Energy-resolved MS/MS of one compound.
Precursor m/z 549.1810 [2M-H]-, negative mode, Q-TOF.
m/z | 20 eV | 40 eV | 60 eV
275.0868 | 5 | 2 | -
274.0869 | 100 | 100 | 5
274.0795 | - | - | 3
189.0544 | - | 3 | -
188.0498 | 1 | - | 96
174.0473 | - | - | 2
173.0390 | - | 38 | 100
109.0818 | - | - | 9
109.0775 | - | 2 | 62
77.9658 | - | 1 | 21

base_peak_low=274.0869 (C10H16N3O4S-); base_peak_high=173.0390 (C6H9N2O2S-)
- Formula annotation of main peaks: 274.0869 C10H16N3O4S-; 188.0498 C6H10N3O2S-; 173.0390 C6H9N2O2S-; 109.0775 C6H9N2-; 77.9658 NO2S-
- What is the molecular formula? C10H17N3O4S
- Resolved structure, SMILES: c1c(S(=O)(=O)NC(C)(C)C(=O)O)cnn1C(C)C
- Identified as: 2-methyl-2-[1-(propan-2-yl)-1H-pyrazole-4-sulfonamido]propanoic acid
